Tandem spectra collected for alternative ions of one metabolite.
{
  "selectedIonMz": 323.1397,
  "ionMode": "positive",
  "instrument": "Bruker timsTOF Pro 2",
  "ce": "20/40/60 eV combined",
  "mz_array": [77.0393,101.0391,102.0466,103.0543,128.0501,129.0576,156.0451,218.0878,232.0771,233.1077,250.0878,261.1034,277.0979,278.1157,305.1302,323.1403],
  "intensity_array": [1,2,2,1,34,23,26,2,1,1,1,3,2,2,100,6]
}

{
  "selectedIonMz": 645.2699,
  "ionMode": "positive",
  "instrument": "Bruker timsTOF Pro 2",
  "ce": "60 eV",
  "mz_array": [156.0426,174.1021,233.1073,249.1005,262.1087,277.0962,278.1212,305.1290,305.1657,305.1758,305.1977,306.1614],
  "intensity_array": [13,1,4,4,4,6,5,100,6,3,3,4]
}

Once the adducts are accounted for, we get 322.1324 from 323.1397 as [M+H]+; 322.1313 from 645.2699 as [2M+H]+.
Q: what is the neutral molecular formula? C19H18N2O3. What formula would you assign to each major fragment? from the [2M+H]+ precursor, 305.1290 C19H17N2O2+; 277.0962 C17H13N2O2+; 249.1005 C16H13N2O+; 233.1073 C16H13N2+; 156.0426 C10H6NO+. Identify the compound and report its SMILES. O=C(Nc1ccc(OCC)c(CO)c1)c1cncc2ccccc12.
